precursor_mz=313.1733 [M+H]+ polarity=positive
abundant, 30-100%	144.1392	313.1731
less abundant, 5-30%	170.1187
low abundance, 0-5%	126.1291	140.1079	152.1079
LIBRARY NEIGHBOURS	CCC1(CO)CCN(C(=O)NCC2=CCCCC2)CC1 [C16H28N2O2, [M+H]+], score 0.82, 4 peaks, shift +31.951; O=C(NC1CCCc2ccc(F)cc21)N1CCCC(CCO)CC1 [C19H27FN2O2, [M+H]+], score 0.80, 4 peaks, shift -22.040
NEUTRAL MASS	312.1649
CANDIDATE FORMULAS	C19H24N2S (0.0 ppm), C15H27ClF2O2 (-2.4 ppm), C16H22F2N2O2 (+3.5 ppm), C13H26F2N2O2S (-7.3 ppm); 28 CHNOPSFCl formulas within 10 ppm
FORMULA	C16H22F2N2O2
PRECURSOR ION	C16H23F2N2O2+
FRAGMENTS	170.1187 C9H16NO2+; 144.1392 C8H18NO+; 126.1291 C8H16N+
SMILES	CC(CO)C1CCN(C(=O)NCc2cc(F)ccc2F)CC1
INSTRUMENT	Bruker timsTOF Pro 2
COLLISION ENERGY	20 eV
